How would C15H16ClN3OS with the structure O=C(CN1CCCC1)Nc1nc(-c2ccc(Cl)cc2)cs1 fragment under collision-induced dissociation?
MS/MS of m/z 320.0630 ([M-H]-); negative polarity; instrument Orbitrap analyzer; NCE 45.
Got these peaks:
above 30% of base peak: 71.9907	152.0823	208.9935 [C9H6ClN2S-]	320.0612 | 5-30%: 207.9856
